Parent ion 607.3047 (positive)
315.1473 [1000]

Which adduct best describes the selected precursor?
[2M+Na]+
Monoisotopic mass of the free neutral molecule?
292.1576
What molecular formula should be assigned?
C19H20N2O
Q: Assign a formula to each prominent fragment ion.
315.1473 C19H20N2NaO+
Instrument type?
Bruker timsTOF Pro 2
CE:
20 eV
Collision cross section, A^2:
241.2
